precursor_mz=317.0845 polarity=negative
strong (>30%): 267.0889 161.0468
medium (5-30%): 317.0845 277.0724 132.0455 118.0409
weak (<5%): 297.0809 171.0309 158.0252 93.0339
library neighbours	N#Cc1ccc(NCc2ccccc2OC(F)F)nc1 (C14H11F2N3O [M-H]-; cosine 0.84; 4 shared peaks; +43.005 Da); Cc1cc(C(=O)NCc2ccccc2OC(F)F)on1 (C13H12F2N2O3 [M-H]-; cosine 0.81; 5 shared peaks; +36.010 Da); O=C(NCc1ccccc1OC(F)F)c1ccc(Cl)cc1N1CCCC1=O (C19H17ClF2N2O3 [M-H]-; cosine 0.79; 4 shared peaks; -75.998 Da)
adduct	[M-H]-
neutral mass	318.0928
formula	C15H12F2N4O2
rdbe	11
smiles	O=C(NCc1ccccc1OC(F)F)c1cnn2ncccc12
instrument	Bruker timsTOF Pro 2
collision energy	20 eV
ccs	168.6
